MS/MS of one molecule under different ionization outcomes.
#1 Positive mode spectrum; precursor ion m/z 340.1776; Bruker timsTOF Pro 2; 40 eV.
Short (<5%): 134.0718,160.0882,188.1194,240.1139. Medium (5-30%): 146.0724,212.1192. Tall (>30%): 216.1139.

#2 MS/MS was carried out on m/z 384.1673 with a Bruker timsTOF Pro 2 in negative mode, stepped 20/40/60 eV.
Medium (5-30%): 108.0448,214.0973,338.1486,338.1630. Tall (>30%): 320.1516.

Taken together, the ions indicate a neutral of 339.1703 from 340.1776 as [M+H]+, 339.1691 from 384.1673 as [M+HCOO]-.
From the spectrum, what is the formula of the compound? C18H21N5O2
Base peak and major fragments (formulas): from the [M+H]+ precursor, 216.1139 C12H14N3O+; 212.1192 C13H14N3+; 188.1194 C11H14N3+; 160.0882 C9H10N3+; 146.0724 C8H8N3+
Please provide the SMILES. Cc1cc(N2CCCC(O)(Cc3nc(C4CC4)no3)C2)c(C#N)cn1
